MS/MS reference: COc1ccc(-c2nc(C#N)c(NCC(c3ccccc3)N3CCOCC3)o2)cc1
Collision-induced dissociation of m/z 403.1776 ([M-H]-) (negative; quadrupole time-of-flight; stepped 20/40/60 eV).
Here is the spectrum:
403.1777,66 C23H23N4O3- | 213.0546,100 | 212.0461,4 C11H6N3O2- | 198.0308,20 C10H4N3O2- | 146.0247,9
